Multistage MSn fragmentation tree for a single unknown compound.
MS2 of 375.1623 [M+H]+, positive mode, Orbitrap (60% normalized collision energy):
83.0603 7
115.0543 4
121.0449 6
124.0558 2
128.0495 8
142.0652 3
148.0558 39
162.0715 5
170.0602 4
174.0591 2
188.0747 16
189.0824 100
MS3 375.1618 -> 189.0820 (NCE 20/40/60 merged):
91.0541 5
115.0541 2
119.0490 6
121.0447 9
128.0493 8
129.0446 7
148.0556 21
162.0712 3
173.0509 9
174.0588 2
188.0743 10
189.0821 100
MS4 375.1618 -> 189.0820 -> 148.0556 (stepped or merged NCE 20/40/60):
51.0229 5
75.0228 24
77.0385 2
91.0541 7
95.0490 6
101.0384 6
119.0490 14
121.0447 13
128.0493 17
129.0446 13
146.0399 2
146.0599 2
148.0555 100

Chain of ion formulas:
C22H20FN4O+ -(C11H10N2O)-> C11H10FN2+ -(C2H3N)-> C9H7FN+
Q: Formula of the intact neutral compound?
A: C22H19FN4O
Q: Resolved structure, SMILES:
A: Cn1ccnc1C(NC(=O)C1CC1c1ccc(C#N)cc1)c1ccccc1F
